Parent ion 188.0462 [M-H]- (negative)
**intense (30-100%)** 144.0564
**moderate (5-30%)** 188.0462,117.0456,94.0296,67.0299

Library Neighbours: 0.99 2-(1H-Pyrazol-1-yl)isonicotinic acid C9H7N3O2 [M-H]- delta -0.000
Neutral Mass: 189.0538
Candidate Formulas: C6H11ClF3N (+1.4 ppm), C9H7N3O2 (-1.9 ppm)
Formula: C9H7N3O2
Fragments: 144.0564 C8H6N3-, 94.0296 C5H4NO-, 67.0299 C3H3N2-
Neutral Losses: CO2 (carbon dioxide) to 144.0564
Smiles: O=C(O)c1ccc(-n2cccn2)nc1
Instrument: Orbitrap ID-X
Collision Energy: NCE 20%
